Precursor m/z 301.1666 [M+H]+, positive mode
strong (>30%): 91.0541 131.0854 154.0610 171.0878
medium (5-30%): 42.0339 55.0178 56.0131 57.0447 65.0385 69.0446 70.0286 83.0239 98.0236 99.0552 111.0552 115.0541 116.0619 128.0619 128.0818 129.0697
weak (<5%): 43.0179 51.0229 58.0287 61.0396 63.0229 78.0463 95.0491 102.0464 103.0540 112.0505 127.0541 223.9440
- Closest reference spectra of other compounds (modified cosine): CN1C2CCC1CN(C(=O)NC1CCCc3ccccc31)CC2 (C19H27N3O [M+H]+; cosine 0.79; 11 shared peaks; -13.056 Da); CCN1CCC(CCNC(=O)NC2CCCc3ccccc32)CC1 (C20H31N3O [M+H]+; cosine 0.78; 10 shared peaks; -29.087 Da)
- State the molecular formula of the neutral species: C16H20N4O2
- Formula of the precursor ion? C16H21N4O2+
- Indicative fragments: 91.0541 = benzyl/tropylium
- Substructures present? urea, benzene ring
- What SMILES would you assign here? Cc1noc(CCNC(=O)NC2CCCc3ccccc32)n1
- MS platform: Orbitrap ID-X, MSn scans merged into one pseudo-MS2
- Which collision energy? stepped or merged NCE 15/20/40/60
